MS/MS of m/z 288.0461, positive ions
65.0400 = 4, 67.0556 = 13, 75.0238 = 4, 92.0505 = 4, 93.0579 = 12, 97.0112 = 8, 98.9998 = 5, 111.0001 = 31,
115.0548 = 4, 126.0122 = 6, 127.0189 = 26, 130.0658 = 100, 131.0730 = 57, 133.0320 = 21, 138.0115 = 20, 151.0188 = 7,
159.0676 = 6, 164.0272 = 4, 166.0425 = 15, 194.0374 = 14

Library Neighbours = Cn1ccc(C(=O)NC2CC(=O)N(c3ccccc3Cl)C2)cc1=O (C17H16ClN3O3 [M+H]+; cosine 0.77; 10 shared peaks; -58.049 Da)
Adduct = [M+H]+
Formula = C12H14ClNO3S
Smiles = O=C(CC1CCS(=O)(=O)C1)Nc1cccc(Cl)c1
Instrument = Bruker timsTOF Pro 2
Collision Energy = 60 eV
Ccs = 164.7
